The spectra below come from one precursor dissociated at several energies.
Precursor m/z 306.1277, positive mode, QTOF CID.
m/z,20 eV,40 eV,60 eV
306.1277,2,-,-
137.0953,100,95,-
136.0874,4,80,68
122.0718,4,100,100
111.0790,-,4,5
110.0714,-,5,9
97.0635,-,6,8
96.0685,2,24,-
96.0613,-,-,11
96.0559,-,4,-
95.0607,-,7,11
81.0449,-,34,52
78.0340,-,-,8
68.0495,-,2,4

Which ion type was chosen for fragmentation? [M+H]+. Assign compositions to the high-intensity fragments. 136.0874 C7H10N3+; 122.0718 C6H8N3+; 81.0449 C4H5N2+. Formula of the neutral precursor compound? C15H19N3O2S. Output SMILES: COCc1ccc(S(=O)Cc2nnc(C3CC3)n2C)cc1.
